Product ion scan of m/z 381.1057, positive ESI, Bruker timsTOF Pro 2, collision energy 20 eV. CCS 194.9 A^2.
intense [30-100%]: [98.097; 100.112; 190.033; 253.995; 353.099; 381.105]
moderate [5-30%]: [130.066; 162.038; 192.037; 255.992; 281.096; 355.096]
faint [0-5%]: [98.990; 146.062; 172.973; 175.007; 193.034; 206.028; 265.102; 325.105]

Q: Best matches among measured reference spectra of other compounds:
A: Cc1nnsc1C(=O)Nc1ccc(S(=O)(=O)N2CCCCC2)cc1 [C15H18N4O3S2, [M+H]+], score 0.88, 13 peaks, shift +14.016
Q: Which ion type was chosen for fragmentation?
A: [M+H]+
Q: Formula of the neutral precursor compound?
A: C16H20N4O3S2
Q: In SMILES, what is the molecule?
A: Cc1nnsc1C(=O)Nc1ccc(S(=O)(=O)N2CCC(C)CC2)cc1
